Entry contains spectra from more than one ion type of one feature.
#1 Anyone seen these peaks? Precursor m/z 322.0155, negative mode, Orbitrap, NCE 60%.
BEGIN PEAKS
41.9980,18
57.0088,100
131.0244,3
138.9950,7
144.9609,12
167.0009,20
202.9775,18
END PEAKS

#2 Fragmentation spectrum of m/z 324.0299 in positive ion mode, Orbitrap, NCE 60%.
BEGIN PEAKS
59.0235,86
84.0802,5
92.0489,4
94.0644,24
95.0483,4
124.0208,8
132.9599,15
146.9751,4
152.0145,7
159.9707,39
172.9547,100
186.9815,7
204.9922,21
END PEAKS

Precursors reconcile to 323.0228 from 322.0155 as [M-H]-; 323.0226 from 324.0299 as [M+H]+.
formula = C14H11Cl2N3O2
fragments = from the [M+H]+ precursor, 204.9922 C7H7Cl2N2O+, 172.9547 C7H3Cl2O+, 92.0489 C6H6N+, 59.0235 CH3N2O+
smiles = O=C(NNC(=O)c1ccc(Cl)cc1Cl)Nc1ccccc1
